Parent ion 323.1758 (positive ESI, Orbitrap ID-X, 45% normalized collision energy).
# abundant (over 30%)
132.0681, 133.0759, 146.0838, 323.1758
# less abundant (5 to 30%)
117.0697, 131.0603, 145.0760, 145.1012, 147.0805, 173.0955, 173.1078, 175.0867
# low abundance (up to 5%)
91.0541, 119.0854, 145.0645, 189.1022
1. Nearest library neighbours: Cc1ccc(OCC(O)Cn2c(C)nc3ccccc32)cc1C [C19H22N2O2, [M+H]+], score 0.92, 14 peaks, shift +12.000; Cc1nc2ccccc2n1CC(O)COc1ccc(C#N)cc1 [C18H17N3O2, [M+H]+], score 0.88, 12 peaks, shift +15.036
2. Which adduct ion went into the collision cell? [M+H]+
3. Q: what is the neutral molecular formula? C20H22N2O2
4. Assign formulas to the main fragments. 146.0838 C9H10N2+, 133.0759 C8H9N2+, 132.0681 C8H8N2+
5. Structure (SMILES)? Cc1nc2ccccc2n1CC(O)COc1ccc2c(c1)CCC2
